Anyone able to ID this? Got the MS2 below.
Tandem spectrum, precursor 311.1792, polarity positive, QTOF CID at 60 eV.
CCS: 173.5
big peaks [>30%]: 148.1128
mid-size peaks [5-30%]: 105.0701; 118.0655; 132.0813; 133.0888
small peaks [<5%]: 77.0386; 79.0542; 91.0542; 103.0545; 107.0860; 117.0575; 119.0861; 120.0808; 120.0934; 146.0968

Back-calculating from [M+H]+, 311.1792 - 1.0073 yields a neutral mass of 310.1719 Da.
Mass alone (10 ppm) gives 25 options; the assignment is C16H26N2O2S, error +1.4 ppm, RDBE 5.
Top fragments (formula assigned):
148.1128 C10H14N+, loss of C6H13NO2S
133.0888 C9H11N+, loss of C7H16NO2S
132.0813 C9H10N+, loss of C7H17NO2S
118.0655 C8H8N+, loss of C8H19NO2S
105.0701 C8H9+, loss of C8H18N2O2S
These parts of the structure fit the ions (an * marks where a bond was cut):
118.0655 *N(*)c1cccc(C)c1C
105.0701 *c1cccc(C)c1C
Output: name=1-(butane-1-sulfonyl)-4-(2,3-dimethylphenyl)piperazine; formula=C16H26N2O2S; smiles=c1(C)cccc(N2CCN(S(=O)(=O)CCCC)CC2)c1C
